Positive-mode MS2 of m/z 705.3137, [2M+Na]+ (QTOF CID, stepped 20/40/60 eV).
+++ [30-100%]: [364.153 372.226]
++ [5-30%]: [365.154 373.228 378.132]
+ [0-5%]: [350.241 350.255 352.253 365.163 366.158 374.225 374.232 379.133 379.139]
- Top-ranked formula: C20H23NO4
- Which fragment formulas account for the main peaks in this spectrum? 364.153 C20H23NNaO4+
